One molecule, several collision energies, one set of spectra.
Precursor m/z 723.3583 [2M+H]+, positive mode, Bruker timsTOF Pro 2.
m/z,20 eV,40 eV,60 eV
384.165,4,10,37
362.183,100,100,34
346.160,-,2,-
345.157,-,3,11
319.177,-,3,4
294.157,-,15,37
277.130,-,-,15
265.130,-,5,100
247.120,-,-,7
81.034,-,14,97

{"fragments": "294.157 C13H20N5O3+; 277.130 C13H17N4O3+; 265.130 C12H17N4O3+; 81.034 C5H5O+", "formula": "C17H23N5O4", "smiles": "CC1CN(C(=O)Cn2cc(NC(=O)NCc3ccco3)cn2)CC(C)O1", "name": "3-{1-[2-(2,6-dimethylmorpholin-4-yl)-2-oxoethyl]-1H-pyrazol-4-yl}-1-[(furan-2-yl)methyl]urea"}
